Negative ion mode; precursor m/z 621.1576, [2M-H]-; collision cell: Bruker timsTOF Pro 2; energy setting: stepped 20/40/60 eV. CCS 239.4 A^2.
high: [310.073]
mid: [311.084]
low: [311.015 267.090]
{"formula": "C14H17NO5S"}
